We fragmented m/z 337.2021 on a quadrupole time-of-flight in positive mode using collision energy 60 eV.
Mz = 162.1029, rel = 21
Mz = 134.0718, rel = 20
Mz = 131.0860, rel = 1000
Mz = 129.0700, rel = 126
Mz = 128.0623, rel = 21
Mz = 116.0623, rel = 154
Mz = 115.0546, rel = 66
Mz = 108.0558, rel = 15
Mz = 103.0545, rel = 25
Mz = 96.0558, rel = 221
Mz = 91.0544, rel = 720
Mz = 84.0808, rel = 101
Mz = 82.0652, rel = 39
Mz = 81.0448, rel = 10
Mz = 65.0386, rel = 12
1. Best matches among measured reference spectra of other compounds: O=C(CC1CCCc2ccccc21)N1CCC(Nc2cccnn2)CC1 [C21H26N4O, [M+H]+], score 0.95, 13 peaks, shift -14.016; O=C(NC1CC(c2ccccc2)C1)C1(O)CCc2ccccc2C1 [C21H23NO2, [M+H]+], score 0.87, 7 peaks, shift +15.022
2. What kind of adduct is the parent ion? [M+H]+
3. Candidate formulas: C20H24N4O (-0.6 ppm), C10H22F2N10O (+0.6 ppm), C17H30F2O2S (+4.1 ppm), C20H29FOS (+7.5 ppm); 24 CHNOPSFCl formulas within 10 ppm
4. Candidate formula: C20H24N4O
5. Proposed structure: O=C(C1CCCc2ccccc21)N1CCC(Nc2cccnn2)CC1
